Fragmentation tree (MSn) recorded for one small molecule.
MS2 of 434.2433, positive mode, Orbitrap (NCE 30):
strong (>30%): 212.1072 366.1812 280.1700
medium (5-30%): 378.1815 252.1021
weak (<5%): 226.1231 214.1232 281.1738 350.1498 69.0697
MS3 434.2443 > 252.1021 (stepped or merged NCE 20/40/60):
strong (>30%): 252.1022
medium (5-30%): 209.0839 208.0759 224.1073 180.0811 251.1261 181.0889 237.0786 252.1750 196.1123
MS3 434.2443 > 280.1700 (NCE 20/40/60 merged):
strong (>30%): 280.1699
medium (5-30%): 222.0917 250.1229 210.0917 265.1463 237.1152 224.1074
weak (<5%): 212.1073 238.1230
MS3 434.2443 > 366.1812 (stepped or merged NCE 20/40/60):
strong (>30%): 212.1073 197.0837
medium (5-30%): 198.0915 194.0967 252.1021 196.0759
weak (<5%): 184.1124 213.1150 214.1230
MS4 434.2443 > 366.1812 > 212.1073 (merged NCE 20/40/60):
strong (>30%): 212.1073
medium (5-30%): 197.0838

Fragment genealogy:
C26H32N3O3+ -(C10H18N2O)-> C16H14NO2+
C26H32N3O3+ -(C7H10N2O2)-> C19H22NO+
C26H32N3O3+ -(C5H8)-> C21H24N3O3+ -(C7H10N2O2)-> C14H14NO+
Adduct	[M+H]+
Formula	C26H31N3O3
Class	Organoheterocyclic compounds > Benzopyrans > 1-benzopyrans
Smiles	C1CC2C(=O)NC(Cc3c(C(C)(C)C=C)[nH]c4cc5c(cc34)C=CC(C)(C)O5)C(=O)N2C1
Name	Asperversiamide F
Main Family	Trichocomaceae
